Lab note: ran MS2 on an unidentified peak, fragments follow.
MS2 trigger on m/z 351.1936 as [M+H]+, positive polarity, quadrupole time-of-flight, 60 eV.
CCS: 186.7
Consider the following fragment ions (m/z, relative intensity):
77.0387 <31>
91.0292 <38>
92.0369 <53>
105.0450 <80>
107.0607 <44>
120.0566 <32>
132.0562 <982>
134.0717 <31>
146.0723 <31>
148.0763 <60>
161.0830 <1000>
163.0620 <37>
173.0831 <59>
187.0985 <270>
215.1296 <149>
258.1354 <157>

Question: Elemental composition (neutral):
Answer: C19H22N6O
Question: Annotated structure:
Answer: Cc1nc(N2CCC(NC(=O)Nc3ccccc3)CC2)c2cc[nH]c2n1
